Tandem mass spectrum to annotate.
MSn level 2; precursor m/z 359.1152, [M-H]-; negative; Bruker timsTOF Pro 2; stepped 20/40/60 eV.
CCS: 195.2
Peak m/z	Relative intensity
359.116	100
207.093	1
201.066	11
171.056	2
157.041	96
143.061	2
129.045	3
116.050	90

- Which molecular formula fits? C20H16N4O3
- SMILES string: COC(=O)c1cc(C(=O)Nc2ccc3[nH]ccc3c2)n(-c2ccccc2)n1
